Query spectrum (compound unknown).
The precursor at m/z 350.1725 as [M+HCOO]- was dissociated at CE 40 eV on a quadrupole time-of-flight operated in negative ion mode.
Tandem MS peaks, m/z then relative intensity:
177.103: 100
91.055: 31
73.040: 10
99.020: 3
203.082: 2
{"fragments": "177.103 C10H13N2O-; 99.020 C3H3N2O2-; 91.055 C7H7-; 73.040 C2H5N2O-", "formula": "C16H23N3O3", "rdbe": "7", "smiles": "O=C(CNC(=O)NCC1CCCO1)NCCc1ccccc1"}
